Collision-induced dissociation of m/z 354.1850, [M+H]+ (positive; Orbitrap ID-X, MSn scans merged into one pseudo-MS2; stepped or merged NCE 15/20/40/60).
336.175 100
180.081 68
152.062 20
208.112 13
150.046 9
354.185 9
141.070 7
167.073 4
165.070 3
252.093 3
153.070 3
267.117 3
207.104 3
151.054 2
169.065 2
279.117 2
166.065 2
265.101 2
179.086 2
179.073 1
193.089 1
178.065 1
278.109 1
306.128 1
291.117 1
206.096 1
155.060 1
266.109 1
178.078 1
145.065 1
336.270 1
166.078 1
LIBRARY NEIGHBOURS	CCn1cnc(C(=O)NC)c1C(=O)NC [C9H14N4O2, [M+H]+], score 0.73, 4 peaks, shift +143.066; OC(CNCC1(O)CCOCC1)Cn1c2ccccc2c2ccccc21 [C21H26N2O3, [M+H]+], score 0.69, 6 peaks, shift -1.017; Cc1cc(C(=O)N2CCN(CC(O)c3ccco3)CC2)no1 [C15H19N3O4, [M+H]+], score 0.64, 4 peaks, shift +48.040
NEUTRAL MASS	353.1780
CANDIDATE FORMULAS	C17H24F5NO (-0.2 ppm), C25H23NO (-0.7 ppm), C10H27N9OS2 (-0.8 ppm), C14H25F6NO2 (-3.5 ppm), C18H20FN7 (+3.7 ppm); 23 CHNOPSFCl formulas within 5 ppm
FORMULA	C25H23NO
NAME	(R)-DI-2-NAPHTHYLPROLINOL
SMILES	OC(c1ccc2ccccc2c1)(c1ccc2ccccc2c1)C1CCCN1
